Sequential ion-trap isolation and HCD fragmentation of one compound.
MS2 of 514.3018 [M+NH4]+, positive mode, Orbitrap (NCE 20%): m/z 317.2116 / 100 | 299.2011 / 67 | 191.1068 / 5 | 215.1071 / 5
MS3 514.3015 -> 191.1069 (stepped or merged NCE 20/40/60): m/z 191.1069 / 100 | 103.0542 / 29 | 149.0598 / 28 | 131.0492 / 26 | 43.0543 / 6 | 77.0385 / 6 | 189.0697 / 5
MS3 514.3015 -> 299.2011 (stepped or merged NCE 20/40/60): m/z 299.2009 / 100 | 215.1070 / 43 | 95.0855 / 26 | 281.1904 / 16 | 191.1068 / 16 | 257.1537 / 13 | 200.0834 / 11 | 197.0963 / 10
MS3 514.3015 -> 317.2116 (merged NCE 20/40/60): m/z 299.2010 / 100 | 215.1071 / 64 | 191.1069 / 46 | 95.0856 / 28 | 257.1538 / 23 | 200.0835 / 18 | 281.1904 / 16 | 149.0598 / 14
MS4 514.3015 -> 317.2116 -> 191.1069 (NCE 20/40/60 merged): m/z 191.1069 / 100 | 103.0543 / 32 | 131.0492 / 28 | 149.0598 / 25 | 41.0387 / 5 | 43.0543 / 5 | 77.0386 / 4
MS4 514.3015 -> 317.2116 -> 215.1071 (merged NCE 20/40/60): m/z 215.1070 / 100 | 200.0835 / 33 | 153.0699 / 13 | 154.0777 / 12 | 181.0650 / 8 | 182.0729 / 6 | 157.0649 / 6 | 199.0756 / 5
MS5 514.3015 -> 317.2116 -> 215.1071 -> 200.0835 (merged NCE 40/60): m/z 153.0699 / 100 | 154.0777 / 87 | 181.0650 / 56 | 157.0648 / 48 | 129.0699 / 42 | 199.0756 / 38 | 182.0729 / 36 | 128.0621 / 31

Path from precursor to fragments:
C26H44NO9+ -(C14H29NO7)-> C12H15O2+
C26H44NO9+ -(C6H17NO7)-> C20H27O2+
C26H44NO9+ -(C6H15NO6)-> C20H29O3+ -(C8H14O)-> C12H15O2+
C26H44NO9+ -(C6H15NO6)-> C20H29O3+ -(C6H14O)-> C14H15O2+ -(CH3)-> C13H12O2+
Question: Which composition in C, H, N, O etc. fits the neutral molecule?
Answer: C26H40O9
Question: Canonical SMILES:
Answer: CC(C)c1cc2c(c(O)c1OC1OC(CO)C(O)C(O)C1O)CC1(O)CCC(O)C(C)(C)C1CC2
